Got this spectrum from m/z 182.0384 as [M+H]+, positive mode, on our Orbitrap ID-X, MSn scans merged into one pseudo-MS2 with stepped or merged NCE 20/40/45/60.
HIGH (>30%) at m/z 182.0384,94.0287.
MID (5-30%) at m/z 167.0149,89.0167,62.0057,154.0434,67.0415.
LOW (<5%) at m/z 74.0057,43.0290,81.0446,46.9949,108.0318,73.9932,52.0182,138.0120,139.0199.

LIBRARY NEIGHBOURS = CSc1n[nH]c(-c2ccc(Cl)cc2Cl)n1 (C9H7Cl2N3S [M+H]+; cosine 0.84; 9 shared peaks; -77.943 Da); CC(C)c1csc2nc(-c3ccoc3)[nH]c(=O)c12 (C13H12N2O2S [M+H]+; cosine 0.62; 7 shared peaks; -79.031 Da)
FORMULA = C7H7N3OS
PRECURSOR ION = C7H8N3OS+
FRAGMENTS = 167.0149 C6H5N3OS+, 154.0434 C6H8N3S+, 138.0120 C5H4N3S+, 46.9949 CH3S+
GROUPS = thioether, furan
SMILES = CSc1n[nH]c(-c2ccco2)n1
